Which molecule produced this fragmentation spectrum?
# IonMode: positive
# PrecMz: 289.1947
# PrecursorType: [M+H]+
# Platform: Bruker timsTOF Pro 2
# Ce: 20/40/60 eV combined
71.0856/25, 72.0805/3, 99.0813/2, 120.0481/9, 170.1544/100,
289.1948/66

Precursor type [M+H]+; M(neutral) = 289.1947 - 1.0073 = 288.1874 Da.
Taking C14H28N2O2S from the 10 candidates at 10 ppm (+1.0 ppm error, RDBE 2).
Major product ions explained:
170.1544 C10H20NO+, loss of C4H9NOS
120.0481 C4H10NOS+, loss of C10H19NO
72.0805 C4H10N+, loss of C10H19NO2S
71.0856 C5H11+, loss of C9H18N2O2S
Substructure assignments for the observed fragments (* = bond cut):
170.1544 *C(C)(C)CNC(=O)C(C)(C)CC
120.0481 *N1CCS(=O)CC1
72.0805 *NCC(*)(C)C
71.0856 *C(C)(C)CC
The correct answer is 2,2-dimethyl-N-[2-methyl-2-(1-oxo-1lambda4-thiomorpholin-4-yl)propyl]butanamide, C14H28N2O2S, SMILES CCC(C)(C)C(=O)NCC(C)(C)N1CCS(=O)CC1.
